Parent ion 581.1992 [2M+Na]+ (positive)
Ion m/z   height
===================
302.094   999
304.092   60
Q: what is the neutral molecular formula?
C13H17N3O2S
Instrument:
Bruker timsTOF Pro 2
Which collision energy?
stepped 20/40/60 eV
Collision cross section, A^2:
236.1
